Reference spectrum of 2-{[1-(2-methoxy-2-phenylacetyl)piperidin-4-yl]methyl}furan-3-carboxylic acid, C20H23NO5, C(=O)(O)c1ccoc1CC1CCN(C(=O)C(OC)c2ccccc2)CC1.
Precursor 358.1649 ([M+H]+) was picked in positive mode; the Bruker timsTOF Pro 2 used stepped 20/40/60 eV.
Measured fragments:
big peaks (30-100%) at m/z 298.145 [C18H20NO3+].
mid-size peaks (5-30%) at m/z 91.055 [C7H7+]	172.113 [C12H14N+]	208.097 [C11H14NO3+]	326.139 [C19H20NO4+].
small peaks (0-5%) at m/z 82.066 [C5H8N+]	118.066 [C8H8N+]	125.024 [C6H5O3+].
